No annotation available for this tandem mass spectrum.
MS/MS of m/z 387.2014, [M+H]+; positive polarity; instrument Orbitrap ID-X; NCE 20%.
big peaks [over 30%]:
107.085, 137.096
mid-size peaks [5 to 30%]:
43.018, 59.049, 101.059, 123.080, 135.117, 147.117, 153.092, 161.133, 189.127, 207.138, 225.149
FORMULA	C19H30O8
SMILES	C(O)C1OC(OC(C=CC2C(C)=CC(=O)CC2(C)C)CO)C(O)C(O)C1O
REPORTED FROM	Opuntia ficus-indica
